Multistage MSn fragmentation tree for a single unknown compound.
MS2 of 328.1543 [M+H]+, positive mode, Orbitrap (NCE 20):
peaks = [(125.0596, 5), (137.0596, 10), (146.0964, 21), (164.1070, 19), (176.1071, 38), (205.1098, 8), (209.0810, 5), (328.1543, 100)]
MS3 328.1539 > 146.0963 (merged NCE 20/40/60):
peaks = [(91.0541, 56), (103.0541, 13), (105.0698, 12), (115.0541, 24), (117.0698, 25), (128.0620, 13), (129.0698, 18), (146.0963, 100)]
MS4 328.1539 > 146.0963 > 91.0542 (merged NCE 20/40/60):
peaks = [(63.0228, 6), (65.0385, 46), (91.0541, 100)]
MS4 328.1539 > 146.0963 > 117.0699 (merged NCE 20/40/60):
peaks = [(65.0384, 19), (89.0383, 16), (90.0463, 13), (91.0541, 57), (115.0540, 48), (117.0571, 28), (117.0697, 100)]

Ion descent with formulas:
C19H22NO4+ -(C9H10O4)-> C10H12N+ -(C3H5N)-> C7H7+
C19H22NO4+ -(C9H10O4)-> C10H12N+ -(CH3N)-> C9H9+
FORMULA: C19H21NO4
SMILES: COc1ccccc1OCC(=O)N1CCOC(c2ccccc2)C1
